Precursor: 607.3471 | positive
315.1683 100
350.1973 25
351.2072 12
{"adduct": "[2M+Na]+", "formula": "C16H24N2O3", "fragments": "315.1683 C16H24N2NaO3+", "instrument": "Bruker timsTOF Pro 2", "collision_energy": "40 eV", "ccs": "242.6"}
